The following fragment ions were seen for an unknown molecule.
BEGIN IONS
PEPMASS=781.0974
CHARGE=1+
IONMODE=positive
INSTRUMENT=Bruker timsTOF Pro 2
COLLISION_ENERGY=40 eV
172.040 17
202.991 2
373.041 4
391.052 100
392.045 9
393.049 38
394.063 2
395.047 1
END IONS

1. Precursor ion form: [2M+H]+
2. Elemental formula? C18H15ClN2O4S
3. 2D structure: c1cccc2cc(C(=O)NCCS(=O)(=O)c3ccc(Cl)cc3)[nH]c(=O)c12
